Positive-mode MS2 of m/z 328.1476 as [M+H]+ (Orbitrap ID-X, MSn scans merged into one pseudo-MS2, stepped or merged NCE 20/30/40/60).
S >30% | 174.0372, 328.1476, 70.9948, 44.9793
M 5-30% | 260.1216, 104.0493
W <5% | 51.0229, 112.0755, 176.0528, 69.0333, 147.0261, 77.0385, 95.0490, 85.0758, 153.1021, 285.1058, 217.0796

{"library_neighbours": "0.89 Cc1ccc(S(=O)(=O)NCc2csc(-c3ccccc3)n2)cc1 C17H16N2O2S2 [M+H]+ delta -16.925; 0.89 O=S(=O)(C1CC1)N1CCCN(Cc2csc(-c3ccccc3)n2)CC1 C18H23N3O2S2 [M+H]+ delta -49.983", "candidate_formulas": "C18H21N3OS (-0.6 ppm), C10H23ClFN7S (-1.5 ppm), C12H24Cl2FN5 (+3.2 ppm); 18 CHNOPSFCl formulas within 5 ppm", "formula": "C18H21N3OS", "fragments": "260.1216 C14H18N3S+, 174.0372 C10H8NS+, 104.0493 C7H6N+", "smiles": "O=C(C1CC1)N1CCN(Cc2csc(-c3ccccc3)n2)CC1"}
